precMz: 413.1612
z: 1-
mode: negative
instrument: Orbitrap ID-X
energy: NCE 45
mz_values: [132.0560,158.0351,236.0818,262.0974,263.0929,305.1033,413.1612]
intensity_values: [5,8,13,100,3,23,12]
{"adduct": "[M-H]-", "formula": "C24H22N4O3", "smiles": "CC(NC(=O)OCc1ccccc1)c1ccc(C(=O)Nc2ccnc3[nH]ccc23)cc1"}
